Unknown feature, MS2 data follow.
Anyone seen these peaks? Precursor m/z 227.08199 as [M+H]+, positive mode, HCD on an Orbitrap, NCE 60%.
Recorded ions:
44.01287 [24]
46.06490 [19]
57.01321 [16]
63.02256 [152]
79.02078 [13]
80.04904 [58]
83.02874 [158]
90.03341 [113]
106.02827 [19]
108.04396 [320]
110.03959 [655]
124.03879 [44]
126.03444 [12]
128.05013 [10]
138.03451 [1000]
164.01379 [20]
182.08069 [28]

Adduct [M+H]+ -> M = 227.08199 - 1.0073 = 226.0747 Da
Tolerance 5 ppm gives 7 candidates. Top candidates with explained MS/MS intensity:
C5H12ClFN6O +0.9 ppm, 58%
C6H10N8S -0.9 ppm, 13%
C13H10N2O2 +2.1 ppm, 28%
C10H11FN2O3 -2.9 ppm, 99%
m/z 110.03959 -> C6H5FN+ (from C10H11FN2O3); no match within C5H12ClFN6O.
Most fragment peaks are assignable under C10H11FN2O3, so it is kept (-2.9 ppm, RDBE 6).
Product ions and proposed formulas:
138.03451 C7H5FNO+, loss of C3H7NO2
110.03959 C6H5FN+, loss of C4H7NO3
108.04396 C6H6NO+, loss of C4H6FNO2
90.03341 C6H4N+, loss of C4H8FNO3
Annotation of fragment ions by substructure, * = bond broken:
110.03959 *Nc1cccc(F)c1*
Conclusion: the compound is CCNC(=O)Nc1cccc(F)c1C(=O)O, formula C10H11FN2O3.
